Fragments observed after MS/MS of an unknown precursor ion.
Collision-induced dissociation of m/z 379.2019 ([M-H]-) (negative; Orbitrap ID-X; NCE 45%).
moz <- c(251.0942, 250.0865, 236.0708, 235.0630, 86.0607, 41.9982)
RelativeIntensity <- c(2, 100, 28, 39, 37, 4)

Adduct [M-H]- -> M = 379.2019 + 1.0073 = 380.2092 Da
Searched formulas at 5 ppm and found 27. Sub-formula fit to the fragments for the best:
C18H29ClN6O +0.1 ppm, 100%
C13H26F2N8O3 -1.1 ppm, 80%
C23H28N2O3 -2.1 ppm, 100%
C14H30FN6O3P -2.4 ppm, 80%
C15H30ClFN6O2 -2.9 ppm, 67%
Fragment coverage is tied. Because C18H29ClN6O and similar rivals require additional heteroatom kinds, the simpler C23H28N2O3 is chosen (-2.1 ppm; RDBE 11).
Candidate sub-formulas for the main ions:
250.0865 C16H12NO2-, loss of C7H15NO
86.0607 C4H8NO-, loss of C19H19NO2
41.9982 CNO-, loss of C22H27NO2; cyanate
Cleavage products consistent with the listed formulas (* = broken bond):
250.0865 *Oc1ccc(C(*)c2c[nH]c3ccccc23)cc1OC
86.0607 *NC(=O)C(C)C
The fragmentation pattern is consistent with CCOc1ccc(C(CNC(=O)C(C)C)c2c[nH]c3ccccc23)cc1OC, formula C23H28N2O3.
